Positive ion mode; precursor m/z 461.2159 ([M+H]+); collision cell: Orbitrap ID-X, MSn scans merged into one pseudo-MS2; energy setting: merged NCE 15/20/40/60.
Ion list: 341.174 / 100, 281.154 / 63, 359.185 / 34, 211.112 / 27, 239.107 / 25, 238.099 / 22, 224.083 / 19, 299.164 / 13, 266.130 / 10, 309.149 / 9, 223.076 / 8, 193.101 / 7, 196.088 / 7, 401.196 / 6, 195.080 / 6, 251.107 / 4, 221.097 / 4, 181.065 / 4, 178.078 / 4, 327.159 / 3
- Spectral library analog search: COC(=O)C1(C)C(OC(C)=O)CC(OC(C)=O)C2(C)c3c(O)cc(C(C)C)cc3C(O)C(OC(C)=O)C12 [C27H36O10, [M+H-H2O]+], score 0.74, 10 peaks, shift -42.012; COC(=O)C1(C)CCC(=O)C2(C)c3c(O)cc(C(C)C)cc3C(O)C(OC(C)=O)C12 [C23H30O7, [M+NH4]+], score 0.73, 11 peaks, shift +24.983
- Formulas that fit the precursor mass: C19H25FN10O3 (-1.9 ppm), C25H32O8 (-2.4 ppm), C18H38ClFN4O2S2 (-4.9 ppm); 95 CHNOPSFCl formulas within 5 ppm
- Which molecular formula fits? C25H32O8
- To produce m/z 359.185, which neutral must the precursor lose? C4H6O3
- What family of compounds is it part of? Diterpenoids
- Tentative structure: COC(=O)C1(C)CCC(OC(C)=O)C2(C)c3c(O)cc(C(C)C)cc3C(=O)C(OC(C)=O)C12
